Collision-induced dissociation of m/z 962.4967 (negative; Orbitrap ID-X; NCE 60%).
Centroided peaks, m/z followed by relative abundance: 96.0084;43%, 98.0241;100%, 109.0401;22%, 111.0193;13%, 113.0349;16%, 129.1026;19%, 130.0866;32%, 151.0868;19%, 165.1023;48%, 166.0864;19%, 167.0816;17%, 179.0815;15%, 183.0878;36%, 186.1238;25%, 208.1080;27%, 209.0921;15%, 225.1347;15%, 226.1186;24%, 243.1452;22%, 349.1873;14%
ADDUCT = [M-H]-
FORMULA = C43H69N11O14
SMILES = CC(C)CC(NC(=O)C(CC(N)=O)NC(=O)C(CC(C)C)NC(=O)C(CC(N)=O)NC(=O)C(C)NC(=O)CNC(=O)C(CO)NC(=O)C(CC(C)C)NC(=O)C(N)Cc1ccc(O)cc1)C(=O)O
NAME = Carcinoembryonic Antigen CEA
